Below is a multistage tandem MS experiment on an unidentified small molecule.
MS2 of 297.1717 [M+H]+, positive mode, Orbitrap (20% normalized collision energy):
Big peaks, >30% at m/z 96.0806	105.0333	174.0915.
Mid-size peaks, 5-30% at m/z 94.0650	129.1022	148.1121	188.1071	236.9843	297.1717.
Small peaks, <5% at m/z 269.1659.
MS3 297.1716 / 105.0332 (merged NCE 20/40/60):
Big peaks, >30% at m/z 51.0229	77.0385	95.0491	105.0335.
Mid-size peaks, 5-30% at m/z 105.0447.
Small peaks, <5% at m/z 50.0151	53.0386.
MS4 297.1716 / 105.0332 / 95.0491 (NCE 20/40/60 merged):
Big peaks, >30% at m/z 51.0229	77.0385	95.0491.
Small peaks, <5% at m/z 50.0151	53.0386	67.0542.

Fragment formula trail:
C17H21N4O+, minus C10H16N4 gives C7H5O+
1. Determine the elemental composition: C17H20N4O
2. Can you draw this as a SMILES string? O=C(c1ccccc1)N1CCC(Cn2cc(C3CC3)nn2)C1
